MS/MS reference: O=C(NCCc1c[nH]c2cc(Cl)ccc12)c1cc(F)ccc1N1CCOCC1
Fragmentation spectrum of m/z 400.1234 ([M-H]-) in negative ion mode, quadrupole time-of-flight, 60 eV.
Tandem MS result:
{91.0187 | 7; 95.0308 | 29 = C6H4F-; 110.0404 | 23 = C6H5FN-; 111.0255 | 100; 122.0398 | 8 = C7H5FN-; 124.0570 | 34 = C7H7FN-; 134.0405 | 44 = C8H5FN-; 136.0559 | 72 = C8H7FN-; 150.0105 | 18; 162.0346 | 16; 164.0277 | 13 = C9H7ClN-; 176.0517 | 7 = C10H7FNO-}
Ion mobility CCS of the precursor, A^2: 184.8
